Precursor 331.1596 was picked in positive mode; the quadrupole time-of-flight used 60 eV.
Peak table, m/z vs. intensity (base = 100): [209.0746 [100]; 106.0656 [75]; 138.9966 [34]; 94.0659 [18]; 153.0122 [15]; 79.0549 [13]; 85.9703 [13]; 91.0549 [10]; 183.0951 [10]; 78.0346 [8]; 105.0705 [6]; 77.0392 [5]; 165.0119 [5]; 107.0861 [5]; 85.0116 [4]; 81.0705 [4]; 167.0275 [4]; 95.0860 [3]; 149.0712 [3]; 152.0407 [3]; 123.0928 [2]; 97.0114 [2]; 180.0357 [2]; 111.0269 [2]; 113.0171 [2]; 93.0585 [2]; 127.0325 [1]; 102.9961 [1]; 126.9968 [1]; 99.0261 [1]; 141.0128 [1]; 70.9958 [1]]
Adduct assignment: [M+H]+
Calculated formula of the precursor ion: C17H23N4OS+
Exercise: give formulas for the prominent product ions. 209.0746 C10H13N2OS+; 183.0951 C9H15N2S+; 153.0122 C6H5N2OS+; 138.9966 C5H3N2OS+; 106.0656 C7H8N+; 94.0659 C6H8N+; 91.0549 C7H7+; 78.0346 C5H4N+
Elemental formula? C17H22N4OS
Unsaturation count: 9
Substructures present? urea, pyridine, thiazole
Annotated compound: 3-{4H,5H,6H,7H,8H,9H-cycloocta[d][1,3]thiazol-2-yl}-1-[2-(pyridin-2-yl)ethyl]urea
Can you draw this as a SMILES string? O=C(NCCc1ccccn1)Nc1nc2c(s1)CCCCCC2
